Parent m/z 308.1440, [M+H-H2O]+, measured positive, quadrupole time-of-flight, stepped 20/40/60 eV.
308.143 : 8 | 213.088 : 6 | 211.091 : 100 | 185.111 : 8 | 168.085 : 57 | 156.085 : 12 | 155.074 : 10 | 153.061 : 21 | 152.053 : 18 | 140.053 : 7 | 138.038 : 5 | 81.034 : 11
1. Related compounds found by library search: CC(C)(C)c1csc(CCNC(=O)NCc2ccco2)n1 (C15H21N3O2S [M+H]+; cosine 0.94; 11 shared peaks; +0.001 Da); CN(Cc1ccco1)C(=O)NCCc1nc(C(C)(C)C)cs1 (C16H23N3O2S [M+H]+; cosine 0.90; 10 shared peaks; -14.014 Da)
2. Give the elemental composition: C15H23N3O3S
3. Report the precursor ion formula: C15H22N3O2S+
4. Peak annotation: 211.091 C10H15N2OS+, 185.111 C9H17N2S+, 81.034 C5H5O+
5. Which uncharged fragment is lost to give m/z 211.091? C5H7NO
6. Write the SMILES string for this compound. COCc1nc(C(=O)N2CC(C)C(N3CCOCC3)C2)cs1
7. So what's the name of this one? 4-{1-[2-(methoxymethyl)-1,3-thiazole-4-carbonyl]-4-methylpyrrolidin-3-yl}morpholine
